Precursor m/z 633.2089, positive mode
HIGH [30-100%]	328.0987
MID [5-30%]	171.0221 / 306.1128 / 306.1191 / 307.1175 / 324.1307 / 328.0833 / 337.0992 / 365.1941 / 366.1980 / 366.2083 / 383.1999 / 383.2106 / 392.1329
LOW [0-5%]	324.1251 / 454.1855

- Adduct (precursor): [2M+Na]+
- Determine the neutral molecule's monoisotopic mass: 305.1086
- Deduce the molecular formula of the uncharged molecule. C16H19NO3S
- Give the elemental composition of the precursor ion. C32H38N2NaO6S2+
- Top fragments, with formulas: 328.0987 C16H19NNaO3S+
- MS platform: Bruker timsTOF Pro 2
- CE: 40 eV
- Collision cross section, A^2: 244.3
